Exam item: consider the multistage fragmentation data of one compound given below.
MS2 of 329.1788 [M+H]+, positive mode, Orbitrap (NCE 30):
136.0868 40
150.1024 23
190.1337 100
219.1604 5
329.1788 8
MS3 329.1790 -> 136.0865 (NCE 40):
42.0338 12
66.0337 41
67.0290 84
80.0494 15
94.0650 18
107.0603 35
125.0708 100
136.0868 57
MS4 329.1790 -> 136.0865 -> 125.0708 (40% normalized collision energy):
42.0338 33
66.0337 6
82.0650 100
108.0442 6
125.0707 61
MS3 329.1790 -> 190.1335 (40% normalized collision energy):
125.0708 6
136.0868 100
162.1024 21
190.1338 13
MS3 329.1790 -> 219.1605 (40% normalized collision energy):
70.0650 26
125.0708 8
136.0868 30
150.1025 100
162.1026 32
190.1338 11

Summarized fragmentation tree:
C18H25N4S+ -(C11H15NS)-> C7H10N3+
C18H25N4S+ -(C7H9NS)-> C11H16N3+
C18H25N4S+ -(C6H6S)-> C12H19N4+
formula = C18H24N4S
smiles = Cc1cc(C)nc(N2CCC(N3CCc4sccc4C3)CC2)n1
